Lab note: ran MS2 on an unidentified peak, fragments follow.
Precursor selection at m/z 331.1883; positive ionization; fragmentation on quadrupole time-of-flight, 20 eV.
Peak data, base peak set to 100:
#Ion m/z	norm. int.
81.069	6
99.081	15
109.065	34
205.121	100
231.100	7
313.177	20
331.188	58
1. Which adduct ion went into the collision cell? [M+H]+
2. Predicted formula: C16H22N6O2
3. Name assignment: 1-(4-{[1,2,4]triazolo[1,5-a]pyrazin-5-yl}piperazine-1-carbonyl)cyclohexan-1-ol
4. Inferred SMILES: O=C(N1CCN(c2cncc3ncnn23)CC1)C1(O)CCCCC1
